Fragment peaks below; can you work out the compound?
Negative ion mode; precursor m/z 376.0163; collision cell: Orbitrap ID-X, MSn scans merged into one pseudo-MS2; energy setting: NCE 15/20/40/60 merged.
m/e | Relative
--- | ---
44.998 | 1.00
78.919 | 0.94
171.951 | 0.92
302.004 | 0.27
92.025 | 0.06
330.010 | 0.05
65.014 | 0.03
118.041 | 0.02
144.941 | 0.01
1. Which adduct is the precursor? [M+HCOO]-
2. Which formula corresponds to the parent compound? C12H10BrN7
3. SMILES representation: Brc1cnc(NCc2cn(-c3ccncc3)nn2)nc1
